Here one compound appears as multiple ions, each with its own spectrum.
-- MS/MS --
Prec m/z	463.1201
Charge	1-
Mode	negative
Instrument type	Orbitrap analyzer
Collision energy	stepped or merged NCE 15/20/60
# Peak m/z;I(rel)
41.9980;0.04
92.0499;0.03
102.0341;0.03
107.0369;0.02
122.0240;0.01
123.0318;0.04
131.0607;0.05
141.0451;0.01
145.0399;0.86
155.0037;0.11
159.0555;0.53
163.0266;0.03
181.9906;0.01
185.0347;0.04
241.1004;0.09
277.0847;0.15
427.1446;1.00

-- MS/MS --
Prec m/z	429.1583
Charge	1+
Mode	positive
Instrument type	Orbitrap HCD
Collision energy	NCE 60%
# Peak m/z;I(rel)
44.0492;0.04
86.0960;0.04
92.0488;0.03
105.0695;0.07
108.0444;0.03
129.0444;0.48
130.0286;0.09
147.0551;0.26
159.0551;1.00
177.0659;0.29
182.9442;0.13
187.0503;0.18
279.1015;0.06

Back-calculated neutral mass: 428.1507 from 463.1201 as [M+Cl]-; 428.1510 from 429.1583 as [M+H]+.
- Best-fit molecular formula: C21H24N4O4S
- Assigned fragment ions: from the [M+H]+ precursor, 187.0503 C10H7N2O2+, 159.0551 C9H7N2O+, 147.0551 C8H7N2O+, 130.0286 C8H4NO+, 129.0444 C8H5N2+
- Can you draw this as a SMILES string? CCCCN(C)S(=O)(=O)c1ccc(NC(=O)Cn2cnc3ccccc3c2=O)cc1
